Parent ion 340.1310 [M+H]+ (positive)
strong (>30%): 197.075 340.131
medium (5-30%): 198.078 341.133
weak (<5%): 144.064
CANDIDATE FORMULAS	C13H20F3N3O2S (+2.6 ppm), C14H21F3NO3P (+7.7 ppm), C12H22FN3O5S (-8.0 ppm), C16H17N7S (-8.5 ppm), C13H17F4N3O3 (+9.2 ppm); 64 CHNOPSFCl formulas within 10 ppm
FORMULA	C13H20F3N3O2S
GROUPS	alcohol, urea, thiazole, trifluoromethyl
SMILES	Cc1nc(CC(C)C)c(NC(=O)N(C)CC(O)C(F)(F)F)s1
INSTRUMENT	Bruker timsTOF Pro 2
COLLISION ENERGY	20 eV
CCS	173.1
